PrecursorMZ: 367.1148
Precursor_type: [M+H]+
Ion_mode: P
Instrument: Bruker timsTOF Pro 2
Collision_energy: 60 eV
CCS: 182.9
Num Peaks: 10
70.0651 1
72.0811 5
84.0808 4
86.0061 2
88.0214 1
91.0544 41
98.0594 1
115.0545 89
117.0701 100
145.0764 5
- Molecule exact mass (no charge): 366.1072
- Assign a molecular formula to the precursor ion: C17H23N2O3S2+
- Fragment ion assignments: 117.0701 C9H9+, 115.0545 C9H7+, 91.0544 C7H7+
- Give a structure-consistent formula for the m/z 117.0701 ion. C9H9+
- Lost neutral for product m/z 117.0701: C8H14N2O3S2
- Are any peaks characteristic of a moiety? 91.0544 = benzyl/tropylium
- Based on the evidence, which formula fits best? C17H22N2O3S2
- What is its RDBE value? 8
- Substructure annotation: amide; sulfonamide; thioether; benzene ring
- Structure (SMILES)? CN(C(=O)C1CSCN1S(=O)(=O)c1ccc2c(c1)CCC2)C1CC1
